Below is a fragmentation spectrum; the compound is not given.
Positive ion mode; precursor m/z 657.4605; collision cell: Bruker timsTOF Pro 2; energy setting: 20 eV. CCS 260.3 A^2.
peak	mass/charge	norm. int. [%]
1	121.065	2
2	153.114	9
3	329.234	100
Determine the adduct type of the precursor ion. [2M+H]+
Which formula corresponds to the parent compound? C19H28N4O
Tentative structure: CC(NCc1nnc2n1CCCC2)c1ccc(OC(C)(C)C)cc1
What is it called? {1-[4-(tert-butoxy)phenyl]ethyl}({5H,6H,7H,8H-[1,2,4]triazolo[4,3-a]pyridin-3-yl}methyl)amine
